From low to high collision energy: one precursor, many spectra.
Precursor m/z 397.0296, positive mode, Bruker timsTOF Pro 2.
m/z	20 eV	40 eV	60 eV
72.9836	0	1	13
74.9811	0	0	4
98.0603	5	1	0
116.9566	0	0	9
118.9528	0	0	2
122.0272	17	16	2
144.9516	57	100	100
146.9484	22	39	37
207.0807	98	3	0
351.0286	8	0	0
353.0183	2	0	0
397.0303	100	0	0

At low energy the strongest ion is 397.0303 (C13H18ClN2O6S2+), but at high energy 144.9516 (C5H2ClOS+) outgrows it.
1. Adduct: [M+H]+
2. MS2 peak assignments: 207.0807 C7H15N2O3S+; 144.9516 C5H2ClOS+; 122.0272 C3H8NO2S+
3. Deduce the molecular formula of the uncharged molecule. C13H17ClN2O6S2
4. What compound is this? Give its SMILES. O=S(C)(=O)N(CC(=O)O)CC1CN(C(=O)c2ccc(Cl)s2)CCO1
